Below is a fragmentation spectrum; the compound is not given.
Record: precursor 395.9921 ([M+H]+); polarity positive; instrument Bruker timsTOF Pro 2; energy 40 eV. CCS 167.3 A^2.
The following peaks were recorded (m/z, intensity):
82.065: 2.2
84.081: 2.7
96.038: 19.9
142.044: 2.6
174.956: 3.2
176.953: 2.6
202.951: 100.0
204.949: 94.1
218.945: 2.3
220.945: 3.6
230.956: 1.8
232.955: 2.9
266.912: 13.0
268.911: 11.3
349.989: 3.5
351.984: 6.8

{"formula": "C13H15BrFNO5S", "smiles": "COc1ccc(Br)c(S(=O)(=O)N2C(C)CCC2C(=O)O)c1F"}
